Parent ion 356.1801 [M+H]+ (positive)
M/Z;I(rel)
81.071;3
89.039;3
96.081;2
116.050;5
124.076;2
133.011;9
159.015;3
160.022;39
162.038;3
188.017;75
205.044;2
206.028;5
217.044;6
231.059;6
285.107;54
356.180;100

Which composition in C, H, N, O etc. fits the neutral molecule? C20H25N3OS
Which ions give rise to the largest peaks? 285.107 C16H17N2OS+; 188.017 C10H6NOS+; 160.022 C9H6NS+
Neutral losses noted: C4H9N (pyrrolidine) to 285.107
functional_groups: amide, tertiary amine, benzene ring, pyrrolidine, thiazole
2D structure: N1(C(=O)c2nc(-c3ccccc3)cs2)CCCC(N2CCCC2)CC1
MS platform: Bruker timsTOF Pro 2
Energy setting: 20/40/60 eV combined
CCS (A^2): 177.7
